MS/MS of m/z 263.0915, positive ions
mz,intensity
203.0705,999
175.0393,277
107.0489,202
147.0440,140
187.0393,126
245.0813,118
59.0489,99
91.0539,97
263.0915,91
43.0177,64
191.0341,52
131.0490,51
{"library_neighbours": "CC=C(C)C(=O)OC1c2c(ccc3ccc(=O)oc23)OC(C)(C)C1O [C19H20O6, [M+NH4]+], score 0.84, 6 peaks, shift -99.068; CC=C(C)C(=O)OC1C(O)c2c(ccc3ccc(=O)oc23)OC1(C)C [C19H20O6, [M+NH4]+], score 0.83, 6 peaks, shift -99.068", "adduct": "[M+H]+", "neutral_mass": "262.0841", "candidate_formulas": "C10H10F4N4 (+0.2 ppm), C14H14O5 (+0.4 ppm), C9H15ClN4O3 (+3.6 ppm); 15 CHNOPSFCl formulas within 5 ppm", "formula": "C14H14O5", "fragments": "245.0813 C14H13O4+, 203.0705 C12H11O3+, 187.0393 C11H7O3+, 175.0393 C10H7O3+, 147.0440 C9H7O2+, 91.0539 C7H7+, 59.0489 C3H7O+, 43.0177 C2H3O+", "diagnostic_ions": "91.0539 = benzyl/tropylium", "np_class": "Shikimates and Phenylpropanoids > Coumarins", "smiles": "CC1(C)Oc2ccc3ccc(=O)oc3c2C(O)C1O", "name": "Khellactone", "reported_from": "Peucedanum japonicum, Ammi visnaga, Seseli osseum and others", "instrument": "Orbitrap ID-X", "collision_energy": "merged NCE 20/30/60"}
